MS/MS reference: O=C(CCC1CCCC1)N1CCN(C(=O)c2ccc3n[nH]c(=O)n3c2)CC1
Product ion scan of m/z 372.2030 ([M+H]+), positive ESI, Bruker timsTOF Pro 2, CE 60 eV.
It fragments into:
BIG PEAKS [>30%]: m/z 134.0348 [C6H4N3O+]	162.0299 [C7H4N3O2+]
MID-SIZE PEAKS [5-30%]: m/z 77.0391 [C6H5+]	78.0339 [C5H4N+]	79.0541 [C6H7+]	81.0703 [C6H9+]	91.0298 [C5H3N2+]	106.0286 [C6H4NO+]	107.0844 [C8H11+]
SMALL PEAKS [<5%]: m/z 66.0436	77.0347	79.0521	87.0911 [C4H11N2+]	87.1021	96.0811 [C6H10N+]	163.0708
CCS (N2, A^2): 189.6
